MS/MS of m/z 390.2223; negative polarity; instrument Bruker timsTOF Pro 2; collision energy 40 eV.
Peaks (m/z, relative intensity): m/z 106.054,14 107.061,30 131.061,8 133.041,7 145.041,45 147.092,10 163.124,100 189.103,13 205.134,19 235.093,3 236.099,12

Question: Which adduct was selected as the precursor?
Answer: [M-H]-
Question: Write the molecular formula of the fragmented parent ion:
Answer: C21H32N3O2S-
Question: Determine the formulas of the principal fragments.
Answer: 236.099 C12H16N2OS-, 205.134 C12H17N2O-, 189.103 C11H13N2O-, 163.124 C10H15N2-, 147.092 C9H11N2-, 145.041 C8H5N2O-, 107.061 C6H7N2-, 106.054 C6H6N2-
Question: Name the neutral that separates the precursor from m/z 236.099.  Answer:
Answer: C9H16NO
Question: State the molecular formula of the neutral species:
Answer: C21H33N3O2S
Question: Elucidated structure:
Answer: CN(C(=O)CSCC(=O)Nc1ccccc1NC(C)(C)C)C1CCCCC1
